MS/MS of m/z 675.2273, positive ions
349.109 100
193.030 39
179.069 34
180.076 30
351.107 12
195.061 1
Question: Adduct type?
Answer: [2M+Na]+
Question: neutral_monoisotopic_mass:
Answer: 326.1188
Question: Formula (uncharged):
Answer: C16H22O5S
Question: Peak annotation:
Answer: 349.109 C16H22NaO5S+, 193.030 C8H10NaO2S+, 179.069 C8H12NaO3+
Question: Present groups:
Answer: ester, sulfone, alcohol, benzene ring
Question: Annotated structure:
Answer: Cc1ccc(S(=O)(=O)C2(C(=O)OCCO)CCCC2)cc1C
Question: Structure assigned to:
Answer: 2-hydroxyethyl 1-(3,4-dimethylbenzenesulfonyl)cyclopentane-1-carboxylate
Question: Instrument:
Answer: Bruker timsTOF Pro 2
Question: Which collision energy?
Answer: 60 eV
Question: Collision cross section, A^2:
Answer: 256.3
